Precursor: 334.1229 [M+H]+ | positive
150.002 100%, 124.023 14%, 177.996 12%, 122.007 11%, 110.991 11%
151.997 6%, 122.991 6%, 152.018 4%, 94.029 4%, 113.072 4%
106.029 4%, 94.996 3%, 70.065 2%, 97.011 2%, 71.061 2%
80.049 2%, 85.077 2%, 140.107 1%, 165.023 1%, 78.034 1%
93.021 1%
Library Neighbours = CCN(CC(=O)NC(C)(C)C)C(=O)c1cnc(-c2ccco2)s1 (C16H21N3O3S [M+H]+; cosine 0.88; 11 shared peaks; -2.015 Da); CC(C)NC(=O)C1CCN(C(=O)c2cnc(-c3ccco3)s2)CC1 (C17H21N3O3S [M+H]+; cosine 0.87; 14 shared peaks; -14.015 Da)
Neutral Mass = 333.1147
Candidate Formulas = C16H19N3O3S (+2.7 ppm), C15H21ClFNO4 (+3.9 ppm), C12H23F3NO2PS (+5.1 ppm), C15H18F3NO4 (-9.5 ppm); 68 CHNOPSFCl formulas within 10 ppm
Formula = C16H19N3O3S
Precursor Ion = C16H20N3O3S+
Fragments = 177.996 C8H4NO2S+; 150.002 C7H4NOS+; 124.023 C6H6NS+
Rdbe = 9
Smiles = CC(C)C(=O)N1CCN(C(=O)c2cnc(-c3ccco3)s2)CC1
Instrument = Bruker timsTOF Pro 2
Collision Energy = 60 eV
Ccs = 177.1
